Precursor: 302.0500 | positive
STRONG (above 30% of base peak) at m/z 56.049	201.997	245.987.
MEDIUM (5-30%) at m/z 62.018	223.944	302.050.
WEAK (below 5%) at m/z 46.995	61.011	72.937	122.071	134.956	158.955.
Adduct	[M+H]+
Formula	C11H16BrN3O2
Fragments	245.987 C7H9BrN3O2+, 201.997 C6H9BrN3+, 158.955 C4H4BrN2+, 122.071 C6H8N3+, 56.049 C3H6N+
Rdbe	5
Smiles	CC(C)(C)OC(=O)N1CCn2c(Br)cnc2C1
Instrument	Orbitrap ID-X, MSn scans merged into one pseudo-MS2
Collision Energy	merged NCE 15/20/40/60
